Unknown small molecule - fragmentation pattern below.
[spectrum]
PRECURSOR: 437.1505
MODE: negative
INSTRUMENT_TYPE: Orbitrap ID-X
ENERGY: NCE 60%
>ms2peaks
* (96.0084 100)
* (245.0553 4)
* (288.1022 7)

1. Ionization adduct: [M-H]-
2. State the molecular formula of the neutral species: C27H22N2O4
3. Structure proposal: COc1ccc(C(=O)NN2C(=O)C3C4c5ccccc5C(C)(c5ccccc54)C3C2=O)cc1
